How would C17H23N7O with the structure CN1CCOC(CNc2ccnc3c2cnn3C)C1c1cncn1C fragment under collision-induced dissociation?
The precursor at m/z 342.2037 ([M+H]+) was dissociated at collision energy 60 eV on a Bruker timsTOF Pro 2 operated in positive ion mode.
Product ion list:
strong (>30%): 161.0827
medium (5-30%): 83.0603 93.0451 96.0678 100.0762 105.0448 112.0760 117.0454 125.0713 132.0565 132.0678 133.0641 134.0708
weak (<5%): 118.0527 119.0480 122.0711
Ion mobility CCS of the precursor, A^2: 178.1
